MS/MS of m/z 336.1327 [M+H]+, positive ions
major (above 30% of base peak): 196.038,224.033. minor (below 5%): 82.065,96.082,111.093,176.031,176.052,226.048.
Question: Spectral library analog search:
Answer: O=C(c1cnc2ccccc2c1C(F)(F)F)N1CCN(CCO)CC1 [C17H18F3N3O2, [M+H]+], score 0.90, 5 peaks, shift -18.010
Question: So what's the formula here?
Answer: C17H16F3N3O
Question: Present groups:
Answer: amide; secondary amine; benzene ring; pyridine; pyrrolidine; trifluoromethyl
Question: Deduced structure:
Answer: O=C(c1cnc2ccccc2c1C(F)(F)F)N1CCC2CNCC21
Question: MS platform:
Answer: Bruker timsTOF Pro 2
Question: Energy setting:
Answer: 40 eV
Question: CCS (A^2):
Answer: 173.9
